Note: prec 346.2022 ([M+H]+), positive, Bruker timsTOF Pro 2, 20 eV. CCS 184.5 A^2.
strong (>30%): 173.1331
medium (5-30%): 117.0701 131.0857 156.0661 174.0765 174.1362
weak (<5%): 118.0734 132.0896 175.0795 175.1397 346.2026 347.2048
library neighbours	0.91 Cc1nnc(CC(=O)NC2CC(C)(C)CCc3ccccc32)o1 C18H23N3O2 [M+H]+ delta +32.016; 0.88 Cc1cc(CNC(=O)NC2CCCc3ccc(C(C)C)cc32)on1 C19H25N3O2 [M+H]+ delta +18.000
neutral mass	345.1940
candidate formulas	C21H23N5 (-1.2 ppm), C20H27NO4 (+2.7 ppm), C10H26ClF2N9 (-5.4 ppm), C20H28ClN3 (-6.5 ppm); 28 CHNOPSFCl formulas within 10 ppm
formula	C20H27NO4
groups	carboxylic acid, amide, benzene ring
smiles	CC1(C)CCc2ccccc2C(NC(=O)C2(C(=O)O)CCOCC2)C1
